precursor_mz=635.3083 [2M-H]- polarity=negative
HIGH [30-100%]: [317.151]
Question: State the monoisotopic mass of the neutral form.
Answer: 318.1580
Question: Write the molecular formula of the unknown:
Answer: C17H22N2O4
Question: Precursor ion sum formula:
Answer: C34H43N4O8-
Question: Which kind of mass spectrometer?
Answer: Bruker timsTOF Pro 2
Question: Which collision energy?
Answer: 20 eV
Question: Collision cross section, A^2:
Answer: 242.7
